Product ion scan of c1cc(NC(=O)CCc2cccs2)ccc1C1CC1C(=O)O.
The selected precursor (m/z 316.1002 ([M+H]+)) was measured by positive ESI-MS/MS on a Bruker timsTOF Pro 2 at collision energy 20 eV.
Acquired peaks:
97.011|0.62
111.027|0.07
132.082|0.09
139.022|0.03
142.066|0.02
160.076|1.00
178.087|0.63
298.091|0.05
316.101|0.45
